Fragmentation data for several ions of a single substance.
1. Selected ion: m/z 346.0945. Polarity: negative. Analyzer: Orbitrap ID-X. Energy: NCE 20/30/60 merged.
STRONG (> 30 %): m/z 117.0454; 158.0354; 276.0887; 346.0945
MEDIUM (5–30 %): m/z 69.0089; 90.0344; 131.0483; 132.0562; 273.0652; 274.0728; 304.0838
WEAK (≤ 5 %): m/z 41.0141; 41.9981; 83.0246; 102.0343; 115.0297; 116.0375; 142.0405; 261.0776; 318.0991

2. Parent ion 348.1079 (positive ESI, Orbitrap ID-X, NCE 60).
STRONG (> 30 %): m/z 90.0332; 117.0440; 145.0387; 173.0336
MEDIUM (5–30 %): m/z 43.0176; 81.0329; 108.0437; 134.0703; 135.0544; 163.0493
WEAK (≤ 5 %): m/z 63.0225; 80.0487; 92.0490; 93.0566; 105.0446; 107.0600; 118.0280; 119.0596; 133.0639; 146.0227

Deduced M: 347.1018 from 346.0945 as [M-H]-, 347.1006 from 348.1079 as [M+H]+.
Question: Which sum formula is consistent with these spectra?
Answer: C18H13N5O3
Question: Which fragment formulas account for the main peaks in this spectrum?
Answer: from the [M-H]- precursor, 304.0838 C16H10N5O2-, 158.0354 C8H4N3O-, 132.0562 C7H6N3-, 117.0454 C7H5N2-, 69.0089 C2HN2O-
Question: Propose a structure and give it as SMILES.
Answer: O=C(Nc1cccc(-c2noc(C)n2)c1)c1ccc(-c2ncon2)cc1
